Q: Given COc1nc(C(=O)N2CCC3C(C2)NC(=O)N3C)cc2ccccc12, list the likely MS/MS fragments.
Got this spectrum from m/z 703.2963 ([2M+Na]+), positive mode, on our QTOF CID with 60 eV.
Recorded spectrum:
strong (>30%): 363.1430 [C18H20N4NaO3+]
weak (<5%): 186.0550 [C11H8NO2+] 197.1299
